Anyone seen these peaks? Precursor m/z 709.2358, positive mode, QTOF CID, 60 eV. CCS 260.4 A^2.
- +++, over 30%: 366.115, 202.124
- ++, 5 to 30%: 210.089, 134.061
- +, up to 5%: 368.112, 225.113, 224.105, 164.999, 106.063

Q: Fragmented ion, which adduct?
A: [2M+Na]+
Q: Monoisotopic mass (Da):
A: 343.1242
Q: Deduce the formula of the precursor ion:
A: C38H42N2NaO6S2+
Q: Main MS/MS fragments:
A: 366.115 C19H21NNaO3S+, 224.105 C13H15NNaO+, 210.089 C12H13NNaO+, 134.061 C8H8NO+
Q: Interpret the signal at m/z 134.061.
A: C8H8NO+
Q: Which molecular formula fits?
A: C19H21NO3S
Q: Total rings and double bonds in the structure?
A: 10
Q: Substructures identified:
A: amide; sulfone; benzene ring
Q: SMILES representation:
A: O=C(NC1CCCC1)c1ccccc1CS(=O)(=O)c1ccccc1
Q: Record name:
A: 2-[(benzenesulfonyl)methyl]-N-cyclopentylbenzamide
